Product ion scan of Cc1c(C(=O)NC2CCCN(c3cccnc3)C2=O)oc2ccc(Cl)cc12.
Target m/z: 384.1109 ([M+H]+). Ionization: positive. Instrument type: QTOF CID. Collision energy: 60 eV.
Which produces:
[78.035, 9]
[79.043, 6]
[94.054, 7]
[101.040, 8]
[102.047, 14]
[105.046, 14]
[107.061, 7]
[119.061, 9]
[121.041, 10]
[132.069, 7]
[137.016, 25]
[145.077, 6]
[147.093, 55]
[149.016, 7]
[165.011, 9]
[193.006, 100]
Collision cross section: 199.5
